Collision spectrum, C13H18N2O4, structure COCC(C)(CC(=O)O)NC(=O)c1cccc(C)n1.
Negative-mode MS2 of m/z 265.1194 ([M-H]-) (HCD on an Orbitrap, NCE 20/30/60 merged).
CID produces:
- dominant (> 30 %): 265.1194 [C13H17N2O4-], 135.0560 [C7H7N2O-], 41.9981 [CNO-]
- intermediate (5–30 %): 233.0933 [C12H13N2O3-]
- minor (≤ 5 %): 189.1029 [C11H13N2O-], 121.0402 [C6H5N2O-]
